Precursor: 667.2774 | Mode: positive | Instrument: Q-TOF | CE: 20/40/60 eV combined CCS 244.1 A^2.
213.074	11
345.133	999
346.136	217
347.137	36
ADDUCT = [2M+Na]+
FORMULA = C18H18N4O2
